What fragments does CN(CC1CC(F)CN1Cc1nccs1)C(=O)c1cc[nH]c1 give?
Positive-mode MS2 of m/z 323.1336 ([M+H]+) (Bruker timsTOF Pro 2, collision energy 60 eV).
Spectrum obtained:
ProductMz       int
===================
  94.0292       100
  98.0064        51
 114.0716        12
 102.0717        12
  94.0656        11
 112.0221         9
  86.0063         7
  82.0652         6
  80.0496         5
 199.0706         4
  66.0341         4
 116.0876         4
Ion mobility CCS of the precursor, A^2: 169.0
